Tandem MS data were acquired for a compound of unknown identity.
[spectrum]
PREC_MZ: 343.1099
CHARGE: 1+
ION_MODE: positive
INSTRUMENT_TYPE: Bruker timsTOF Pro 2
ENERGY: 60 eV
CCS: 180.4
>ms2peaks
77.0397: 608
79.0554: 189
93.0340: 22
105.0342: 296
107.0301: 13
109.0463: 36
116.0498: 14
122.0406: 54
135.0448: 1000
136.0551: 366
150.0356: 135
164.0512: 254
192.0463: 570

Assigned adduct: [M+H]+. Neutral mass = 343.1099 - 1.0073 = 342.1026 Da.
Elemental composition C18H15FN2O4 (+3.0 ppm, RDBE 12), picked from 89 formulas within 10 ppm.
Proposed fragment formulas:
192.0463 C10H7FNO2+, loss of C8H9NO2
164.0512 C9H7FNO+, loss of C9H9NO3
150.0356 C8H5FNO+, loss of C10H11NO3
136.0551 C8H7FN+, loss of C10H9NO4
122.0406 C7H5FN+, loss of C11H11NO4
109.0463 C7H6F+, loss of C11H10N2O4; fluorobenzyl
Rough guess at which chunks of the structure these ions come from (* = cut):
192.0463 *C(=O)c1cc2c(cc1F)NC(=O)CC2
164.0512 *c1cc2c(cc1F)NC(=O)CC2
What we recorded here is N-[(1,3-dioxaindan-4-yl)methyl]-7-fluoro-2-oxo-1,2,3,4-tetrahydroquinoline-6-carboxamide, with formula C18H15FN2O4 and SMILES O=C1CCc2cc(C(=O)NCc3cccc4c3OCO4)c(F)cc2N1.
